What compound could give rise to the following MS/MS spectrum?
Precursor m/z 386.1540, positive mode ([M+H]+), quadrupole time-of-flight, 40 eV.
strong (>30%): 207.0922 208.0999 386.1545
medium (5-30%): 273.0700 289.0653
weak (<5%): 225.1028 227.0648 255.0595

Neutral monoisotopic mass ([M+H]+): 386.1540 - 1.0073 = 385.1467 Da
Taking C20H23N3O3S from the 104 candidates at 10 ppm (+1.8 ppm error, RDBE 11).
Here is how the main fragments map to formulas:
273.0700 C14H13N2O2S+, loss of C6H11NO
207.0922 C14H11N2+, loss of C6H13NO3S
Proposed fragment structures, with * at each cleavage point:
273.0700 *S(=O)(=O)c1cccc(-c2cn3ccc(C)cc3n2)c1
207.0922 *c1cccc(-c2cn3ccc(C)cc3n2)c1
Conclusion: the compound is Cc1ccn2cc(-c3cccc(S(=O)(=O)N4CC(C)OC(C)C4)c3)nc2c1, formula C20H23N3O3S.
